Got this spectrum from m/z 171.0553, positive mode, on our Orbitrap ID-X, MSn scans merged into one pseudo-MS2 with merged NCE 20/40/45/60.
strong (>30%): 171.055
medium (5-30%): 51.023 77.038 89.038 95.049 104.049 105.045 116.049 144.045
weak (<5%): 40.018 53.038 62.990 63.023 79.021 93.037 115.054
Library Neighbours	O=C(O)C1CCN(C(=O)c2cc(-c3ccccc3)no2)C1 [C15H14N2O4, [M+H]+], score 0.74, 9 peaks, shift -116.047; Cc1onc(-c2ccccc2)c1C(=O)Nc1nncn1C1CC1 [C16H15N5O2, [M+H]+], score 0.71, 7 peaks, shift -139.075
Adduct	[M+H-H2O]+
Candidate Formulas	C10H8N2O2 (+0.1 ppm), C7H12ClF3 (+3.3 ppm), C5H9ClN6 (+4.6 ppm), C5H11F3N2S (-4.9 ppm)
Formula	C10H8N2O2
Smiles	O=C(O)c1cn[nH]c1-c1ccccc1
Name	3-phenyl-1H-pyrazole-4-carboxylic acid
